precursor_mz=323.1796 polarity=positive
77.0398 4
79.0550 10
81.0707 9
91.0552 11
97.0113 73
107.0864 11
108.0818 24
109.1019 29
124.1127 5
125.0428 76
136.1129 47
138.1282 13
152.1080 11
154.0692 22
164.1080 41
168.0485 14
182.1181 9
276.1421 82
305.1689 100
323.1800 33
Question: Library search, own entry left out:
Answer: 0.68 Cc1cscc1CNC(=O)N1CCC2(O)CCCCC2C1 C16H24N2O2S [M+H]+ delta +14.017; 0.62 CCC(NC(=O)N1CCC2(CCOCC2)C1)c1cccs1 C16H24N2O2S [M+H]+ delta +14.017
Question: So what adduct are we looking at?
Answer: [M+H]+
Question: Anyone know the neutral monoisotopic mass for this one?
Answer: 322.1715
Question: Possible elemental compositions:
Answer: C12H21F3N6O (-1.8 ppm), C17H26N2O2S (+2.6 ppm), C19H27ClO2 (+7.3 ppm); 29 CHNOPSFCl formulas within 10 ppm
Question: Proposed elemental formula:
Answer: C17H26N2O2S
Question: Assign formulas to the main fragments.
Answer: 305.1689 C17H25N2OS+, 276.1421 C16H22NOS+, 164.1080 C10H14NO+, 136.1129 C9H14N+, 125.0428 C7H9S+, 109.1019 C8H13+, 108.0818 C7H10N+, 97.0113 C5H5S+
Question: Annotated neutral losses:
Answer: H2O (water) to 305.1689
Question: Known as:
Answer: 1-(4-hydroxypiperidin-4-yl)-N-[1-(thiophen-2-yl)propan-2-yl]cyclobutane-1-carboxamide
Question: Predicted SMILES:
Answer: CC(Cc1cccs1)NC(=O)C1(C2(O)CCNCC2)CCC1
Question: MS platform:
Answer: Bruker timsTOF Pro 2
Question: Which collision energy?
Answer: stepped 20/40/60 eV
Question: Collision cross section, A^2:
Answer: 175.9
